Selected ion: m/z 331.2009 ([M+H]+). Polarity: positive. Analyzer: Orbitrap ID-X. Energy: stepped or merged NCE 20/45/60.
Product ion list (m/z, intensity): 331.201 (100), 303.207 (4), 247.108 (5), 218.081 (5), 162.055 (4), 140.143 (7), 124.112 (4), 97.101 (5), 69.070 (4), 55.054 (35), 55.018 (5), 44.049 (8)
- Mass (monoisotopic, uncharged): 330.1943
- Which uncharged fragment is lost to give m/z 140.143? C10H9NO3
- Candidate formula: C19H26N2O3
- What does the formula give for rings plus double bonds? 8
- SMILES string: O(CC)c1ccc(N2C(=O)CC(N3CCCCC3CC)C2=O)cc1
